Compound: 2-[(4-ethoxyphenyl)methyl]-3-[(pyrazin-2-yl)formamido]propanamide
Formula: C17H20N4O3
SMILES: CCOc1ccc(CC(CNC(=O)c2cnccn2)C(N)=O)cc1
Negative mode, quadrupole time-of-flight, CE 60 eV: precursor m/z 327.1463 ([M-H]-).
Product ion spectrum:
strong (>30%): 119.050 [C8H7O-]
medium (5-30%): 92.026 [C4H2N3-] 117.035 [C8H5O-] 144.044 [C9H6NO-] 162.055 [C9H8NO2-]
weak (<5%): 118.041 [C6H4N3-] 146.037 [C7H4N3O-] 146.060 [C9H8NO-] 173.048 [C8H5N4O-]
Collision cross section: 186.9
